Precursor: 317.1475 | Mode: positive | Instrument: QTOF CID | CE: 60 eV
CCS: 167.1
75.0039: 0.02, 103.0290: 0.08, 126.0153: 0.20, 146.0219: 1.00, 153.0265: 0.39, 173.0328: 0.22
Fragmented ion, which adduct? [M+H]+
Formulas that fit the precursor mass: C11H25ClN2O6 (+0.3 ppm), C15H19F3N2O2 (+1.1 ppm), C7H22Cl2N10 (-1.2 ppm), C11H26FN2O3PS (+5.2 ppm); 42 CHNOPSFCl formulas within 10 ppm
Based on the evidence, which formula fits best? C15H19F3N2O2
Give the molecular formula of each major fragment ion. 173.0328 C7H4F3N2+; 146.0219 C6H3F3N+; 126.0153 C6H2F2N+; 103.0290 C6H3N2+
Connectivity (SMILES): O=C(NCCOC1CCCCC1)c1ncccc1C(F)(F)F
